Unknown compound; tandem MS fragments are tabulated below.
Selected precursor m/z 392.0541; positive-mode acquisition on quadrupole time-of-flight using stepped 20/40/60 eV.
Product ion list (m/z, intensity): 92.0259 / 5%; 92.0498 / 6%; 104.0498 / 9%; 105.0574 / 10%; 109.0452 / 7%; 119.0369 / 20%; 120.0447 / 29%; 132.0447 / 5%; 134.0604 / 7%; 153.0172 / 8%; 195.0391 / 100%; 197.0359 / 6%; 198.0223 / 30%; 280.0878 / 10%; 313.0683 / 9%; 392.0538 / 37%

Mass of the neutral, [M+H]+ basis: 392.0541 - 1.0073 = 391.0468 Da
191 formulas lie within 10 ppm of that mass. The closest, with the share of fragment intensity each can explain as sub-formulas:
C14H15FNO9P -0.1 ppm, 100%
C10H11F5N5O4P -0.1 ppm, 100%
C13H11F2N3O9 +1.2 ppm, 100%
C17H14FN3O3S2 +1.9 ppm, 100%
Candidates C17H14FN3O3S2 and C13H11F2N3O9 share identical fragment coverage; final call C17H14FN3O3S2 (+1.9 ppm, RDBE 12).
Consistent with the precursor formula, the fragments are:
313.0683 C16H12FN3OS+, loss of CH3O2S
198.0223 C8H8NO3S+, loss of C9H7FN2S
195.0391 C9H8FN2S+, loss of C8H7NO3S
120.0447 C7H6NO+, loss of C10H9FN2O2S2
119.0369 C7H5NO+, loss of C10H10FN2O2S2
109.0452 C7H6F+, loss of C10H9N3O3S2; fluorobenzyl
104.0498 C7H6N+, loss of C10H9FN2O3S2
92.0498 C6H6N+, loss of C11H9FN2O3S2
Substructure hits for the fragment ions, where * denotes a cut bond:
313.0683 *Nc1ccccc1C(=O)Nc1nc(-c2cccc(F)c2)cs1
198.0223 *C(=O)c1ccccc1NS(C)(=O)=O
195.0391 *Nc1nc(-c2cccc(F)c2)cs1
92.0498 *Nc1ccccc1*
What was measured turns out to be CS(=O)(=O)Nc1ccccc1C(=O)Nc1nc(-c2cccc(F)c2)cs1, i.e. C17H14FN3O3S2.
